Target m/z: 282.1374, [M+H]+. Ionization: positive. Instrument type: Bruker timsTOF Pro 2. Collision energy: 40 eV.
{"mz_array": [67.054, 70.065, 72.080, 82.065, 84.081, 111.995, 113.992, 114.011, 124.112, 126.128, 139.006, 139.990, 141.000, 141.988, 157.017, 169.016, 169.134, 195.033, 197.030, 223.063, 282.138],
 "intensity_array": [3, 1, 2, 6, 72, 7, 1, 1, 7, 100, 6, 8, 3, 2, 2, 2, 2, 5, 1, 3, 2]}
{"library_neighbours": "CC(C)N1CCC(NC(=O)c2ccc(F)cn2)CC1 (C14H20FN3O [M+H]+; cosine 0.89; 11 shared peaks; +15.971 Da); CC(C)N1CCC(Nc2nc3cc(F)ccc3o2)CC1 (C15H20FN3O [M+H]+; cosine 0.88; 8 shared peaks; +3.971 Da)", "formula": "C14H20ClN3O", "diagnostic_ions": "84.081 = tetrahydropyridinium (piperidine type)", "groups": "amide; tertiary amine; pyridine; piperidine; aryl chloride", "smiles": "C1CN(C(C)C)CCC1NC(=O)c1cc(Cl)ccn1", "name": "4-chloro-N-[1-(propan-2-yl)piperidin-4-yl]pyridine-2-carboxamide"}
